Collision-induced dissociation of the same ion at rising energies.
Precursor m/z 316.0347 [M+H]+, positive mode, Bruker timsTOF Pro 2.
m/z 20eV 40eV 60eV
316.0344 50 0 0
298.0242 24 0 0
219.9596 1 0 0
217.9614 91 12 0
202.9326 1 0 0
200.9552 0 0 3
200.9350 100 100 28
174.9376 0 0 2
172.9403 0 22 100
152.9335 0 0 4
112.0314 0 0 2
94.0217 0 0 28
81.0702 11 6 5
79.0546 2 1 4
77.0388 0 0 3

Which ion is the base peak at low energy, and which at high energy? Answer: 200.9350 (C7H3BrFO+) and 172.9403 (C6H3BrF+), respectively.
{"fragments": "298.0242 C13H14BrFNO+; 217.9614 C7H6BrFNO+; 200.9350 C7H3BrFO+; 172.9403 C6H3BrF+; 94.0217 C6H3F+; 81.0702 C6H9+", "formula": "C13H15BrFNO2", "smiles": "CC1(C)C(O)CC1NC(=O)c1cc(F)ccc1Br", "name": "2-bromo-5-fluoro-N-(3-hydroxy-2,2-dimethylcyclobutyl)benzamide"}
